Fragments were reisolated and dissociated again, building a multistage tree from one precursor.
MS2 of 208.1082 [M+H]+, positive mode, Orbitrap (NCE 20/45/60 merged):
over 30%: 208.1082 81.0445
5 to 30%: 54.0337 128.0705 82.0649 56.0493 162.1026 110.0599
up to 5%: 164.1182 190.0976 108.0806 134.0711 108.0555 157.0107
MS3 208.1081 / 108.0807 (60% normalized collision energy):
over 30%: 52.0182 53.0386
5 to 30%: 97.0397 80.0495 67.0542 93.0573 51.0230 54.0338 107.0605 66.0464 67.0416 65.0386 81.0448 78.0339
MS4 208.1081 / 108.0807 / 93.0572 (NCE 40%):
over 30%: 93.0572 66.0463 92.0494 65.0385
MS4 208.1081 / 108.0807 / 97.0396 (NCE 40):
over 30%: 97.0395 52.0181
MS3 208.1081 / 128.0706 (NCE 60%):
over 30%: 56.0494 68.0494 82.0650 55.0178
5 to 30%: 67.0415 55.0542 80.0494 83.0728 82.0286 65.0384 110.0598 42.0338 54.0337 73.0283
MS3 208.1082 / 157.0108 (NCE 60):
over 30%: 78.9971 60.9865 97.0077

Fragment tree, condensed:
C10H14N3O2+, minus C4H4N2 gives C6H10NO2+
1. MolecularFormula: C10H13N3O2
2. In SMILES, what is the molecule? O=C(O)C1CCCN(c2cnccn2)C1
